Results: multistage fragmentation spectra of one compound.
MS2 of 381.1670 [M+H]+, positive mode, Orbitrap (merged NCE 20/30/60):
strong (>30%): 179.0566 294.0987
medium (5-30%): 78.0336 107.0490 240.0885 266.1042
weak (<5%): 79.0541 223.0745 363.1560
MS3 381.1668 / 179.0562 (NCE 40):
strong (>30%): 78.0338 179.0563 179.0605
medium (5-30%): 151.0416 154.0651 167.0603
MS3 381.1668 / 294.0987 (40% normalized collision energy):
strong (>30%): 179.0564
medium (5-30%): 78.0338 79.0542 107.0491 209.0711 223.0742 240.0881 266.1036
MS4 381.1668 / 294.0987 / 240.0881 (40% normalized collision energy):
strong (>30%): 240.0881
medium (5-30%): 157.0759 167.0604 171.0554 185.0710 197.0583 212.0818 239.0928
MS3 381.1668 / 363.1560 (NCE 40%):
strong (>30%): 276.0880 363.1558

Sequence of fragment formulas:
C19H21N6O3+, minus C4H9NO gives C15H12N5O2+
C19H21N6O3+, minus H2O gives C19H19N6O2+
formula	C19H20N6O3
smiles	Cc1ccc(NC(=O)c2ccnc3c2nnn3C)cc1C(=O)N1CCOCC1
